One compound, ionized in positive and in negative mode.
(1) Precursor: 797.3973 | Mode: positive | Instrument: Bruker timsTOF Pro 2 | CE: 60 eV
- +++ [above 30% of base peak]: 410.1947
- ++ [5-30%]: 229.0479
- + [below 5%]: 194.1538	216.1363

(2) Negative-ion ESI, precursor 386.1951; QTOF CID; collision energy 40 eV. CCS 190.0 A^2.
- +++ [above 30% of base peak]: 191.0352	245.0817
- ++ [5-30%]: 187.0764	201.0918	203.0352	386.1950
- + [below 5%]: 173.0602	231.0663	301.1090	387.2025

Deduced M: 387.2040 from 797.3973 as [2M+Na]+; 387.2024 from 386.1951 as [M-H]-.
Give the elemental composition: C22H29NO5
Key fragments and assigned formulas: from the [M-H]- precursor, 301.1090 C17H17O5-, 245.0817 C14H13O4-, 201.0918 C13H13O2-, 191.0352 C10H7O4-, 187.0764 C12H11O2-
What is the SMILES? COc1c(C)c2c(c(O)c1CC=C(C)CCC(=O)N1CCCCC1)C(=O)OC2
